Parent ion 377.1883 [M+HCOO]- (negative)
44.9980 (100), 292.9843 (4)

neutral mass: 332.1900
candidate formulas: C10H27F2N6O2P (-0.1 ppm), C19H25FN2O2 (+0.3 ppm), C11H27ClF2N6O (-0.6 ppm), C14H25F5N2O (+4.2 ppm), C12H22F2N8O (+4.9 ppm); 15 CHNOPSFCl formulas within 5 ppm
formula: C19H25FN2O2
rdbe: 8
smiles: O=C(NC1CCc2c(F)cccc21)NC1CCCC12CCOCC2
instrument: Orbitrap ID-X
collision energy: NCE 20
